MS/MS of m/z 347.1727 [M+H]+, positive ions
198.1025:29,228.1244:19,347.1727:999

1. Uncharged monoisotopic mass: 346.1654
2. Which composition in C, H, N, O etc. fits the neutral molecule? C18H18N8
3. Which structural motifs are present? nitrile; pyridine; pyrrolidine
4. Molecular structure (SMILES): Cc1nnc2c(N3CCC4CN(c5ccc(C#N)cn5)CC43)nccn12
5. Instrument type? Orbitrap ID-X
6. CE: NCE 20
